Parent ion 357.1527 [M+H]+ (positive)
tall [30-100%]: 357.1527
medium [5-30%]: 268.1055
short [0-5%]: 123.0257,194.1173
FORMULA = C16H19F3N4O2
GROUPS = lactam, piperidine, morpholine, pyrrolidine, pyrimidine, trifluoromethyl
SMILES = CN1CC2(CC3CCC(C2)N3c2nccc(C(F)(F)F)n2)OCC1=O
INSTRUMENT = Orbitrap ID-X
COLLISION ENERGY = NCE 20%
